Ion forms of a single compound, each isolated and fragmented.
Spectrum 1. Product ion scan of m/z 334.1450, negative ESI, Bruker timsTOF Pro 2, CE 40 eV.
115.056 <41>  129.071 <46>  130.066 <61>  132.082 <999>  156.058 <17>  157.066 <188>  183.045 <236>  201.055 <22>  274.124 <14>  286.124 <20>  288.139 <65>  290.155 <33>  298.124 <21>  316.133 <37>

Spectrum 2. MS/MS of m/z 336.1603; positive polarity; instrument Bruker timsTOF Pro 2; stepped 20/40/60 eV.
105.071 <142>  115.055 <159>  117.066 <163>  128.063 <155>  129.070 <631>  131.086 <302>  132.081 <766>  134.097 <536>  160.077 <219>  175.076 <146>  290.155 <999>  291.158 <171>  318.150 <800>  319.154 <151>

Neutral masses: 335.1523 from 334.1450 as [M-H]-, 335.1530 from 336.1603 as [M+H]+.
- Molecular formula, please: C21H21NO3
- Annotated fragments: from the [M+H]+ precursor, 318.150 C21H20NO2+, 290.155 C20H20NO+, 134.097 C9H12N+, 132.081 C9H10N+, 129.070 C10H9+
- What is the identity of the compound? 2-{[(2,3-dihydro-1H-inden-5-yl)carbamoyl]methyl}-2,3-dihydro-1H-indene-2-carboxylic acid
- Proposed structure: O=C(CC1(C(=O)O)Cc2ccccc2C1)Nc1ccc2c(c1)CCC2
